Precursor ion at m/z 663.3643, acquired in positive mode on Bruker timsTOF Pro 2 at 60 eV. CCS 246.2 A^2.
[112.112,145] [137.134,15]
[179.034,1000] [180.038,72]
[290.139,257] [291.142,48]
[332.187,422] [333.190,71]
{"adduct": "[2M+H]+", "formula": "C19H25NO4", "fragments": "332.187 C19H26NO4+, 290.139 C16H20NO4+, 179.034 C9H7O4+, 112.112 C7H14N+", "groups": "carboxylic acid; amide; benzene ring; piperidine", "smiles": "C=CCC1N(C(=O)c2cccc(OCC(=O)O)c2)CCCC1(C)C", "name": "2-{3-[3,3-dimethyl-2-(prop-2-en-1-yl)piperidine-1-carbonyl]phenoxy}acetic acid"}
